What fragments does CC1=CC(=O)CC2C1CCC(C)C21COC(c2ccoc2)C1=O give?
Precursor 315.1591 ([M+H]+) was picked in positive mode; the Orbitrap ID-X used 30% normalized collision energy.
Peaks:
S (> 30 %) at m/z 121.0648	241.1589	269.1538.
M (5–30 %) at m/z 81.0334	95.0491	105.0699	109.1012	161.0962	175.1121	187.1120	199.1119	201.1276	211.1121	225.1278	227.1433	251.1431.
